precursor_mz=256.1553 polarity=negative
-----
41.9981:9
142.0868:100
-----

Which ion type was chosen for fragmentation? [M-H]-
What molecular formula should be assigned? C13H23NO4
Determine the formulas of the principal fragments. 142.0868 C7H12NO2-, 41.9981 CNO-
Assigned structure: C(CC(C)OC)C(=O)N1CCCC(C)(C(=O)O)C1
Instrument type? Orbitrap ID-X
CE: NCE 60
